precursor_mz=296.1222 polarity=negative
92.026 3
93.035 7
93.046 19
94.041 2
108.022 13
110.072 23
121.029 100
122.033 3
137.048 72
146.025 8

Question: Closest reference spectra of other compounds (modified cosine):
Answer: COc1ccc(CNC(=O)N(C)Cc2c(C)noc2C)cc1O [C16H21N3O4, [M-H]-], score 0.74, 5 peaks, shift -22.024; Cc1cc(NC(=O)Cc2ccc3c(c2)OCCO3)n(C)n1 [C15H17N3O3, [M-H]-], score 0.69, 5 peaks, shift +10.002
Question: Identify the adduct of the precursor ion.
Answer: [M-H]-
Question: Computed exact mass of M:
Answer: 297.1289
Question: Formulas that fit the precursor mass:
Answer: C14H17F2N3O2 (+2.0 ppm), C14H20FN3OS (-5.5 ppm), C10H24N3O3PS (+6.3 ppm); 23 CHNOPSFCl formulas within 10 ppm
Question: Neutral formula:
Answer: C14H17F2N3O2
Question: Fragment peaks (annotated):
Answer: 121.029 C7H5O2-; 110.072 C5H8N3-; 93.046 C5H5N2-; 93.035 C6H5O-; 92.026 C4H2N3-
Question: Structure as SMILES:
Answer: COc1ccc(OC(F)F)c(CNC(C)c2ncc[nH]2)c1
Question: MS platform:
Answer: Bruker timsTOF Pro 2
Question: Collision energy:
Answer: 60 eV
Question: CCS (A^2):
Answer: 160.9
